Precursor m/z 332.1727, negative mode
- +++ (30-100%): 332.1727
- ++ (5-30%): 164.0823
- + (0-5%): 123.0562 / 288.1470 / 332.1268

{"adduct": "[M-H]-", "candidate_formulas": "C16H23N5O3 (-0.3 ppm), C8H25ClFN9O2 (-1.2 ppm), C12H27F3N3O2P (+2.0 ppm); 13 CHNOPSFCl formulas within 5 ppm", "formula": "C16H23N5O3", "precursor_ion": "C16H22N5O3-", "fragments": "164.0823 C8H10N3O-, 123.0562 C6H7N2O-", "smiles": "CC1=NNC(=O)C1CCNC(=O)c1nn(C)c2c1CC(C)OC2C", "instrument": "Orbitrap ID-X", "collision_energy": "NCE 20%"}
